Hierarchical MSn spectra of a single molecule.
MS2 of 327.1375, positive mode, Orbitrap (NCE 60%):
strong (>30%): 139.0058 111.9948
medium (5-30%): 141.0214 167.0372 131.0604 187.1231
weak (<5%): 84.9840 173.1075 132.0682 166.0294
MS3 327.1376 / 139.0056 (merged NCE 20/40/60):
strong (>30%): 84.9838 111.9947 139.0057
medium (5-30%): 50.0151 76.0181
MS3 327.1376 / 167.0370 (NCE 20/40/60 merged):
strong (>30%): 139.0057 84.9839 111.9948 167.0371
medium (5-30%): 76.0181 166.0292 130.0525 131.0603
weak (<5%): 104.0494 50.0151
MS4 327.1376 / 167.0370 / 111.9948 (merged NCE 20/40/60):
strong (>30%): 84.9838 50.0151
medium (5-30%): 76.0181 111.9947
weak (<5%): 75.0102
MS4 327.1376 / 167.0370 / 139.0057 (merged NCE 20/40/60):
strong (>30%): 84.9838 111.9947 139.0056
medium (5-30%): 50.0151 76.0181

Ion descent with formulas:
C18H20ClN4+, minus C12H16N2 gives C6H4ClN2+
C18H20ClN4+, minus C10H12N2 gives C8H8ClN2+, minus C3H5N gives C5H3ClN+
C18H20ClN4+, minus C10H12N2 gives C8H8ClN2+, minus C2H4 gives C6H4ClN2+
- What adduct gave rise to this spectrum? [M+H]+
- Which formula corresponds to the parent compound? C18H19ClN4
- Output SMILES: CC(C)c1nc2ccccc2n1C1CN(c2ccncc2Cl)C1
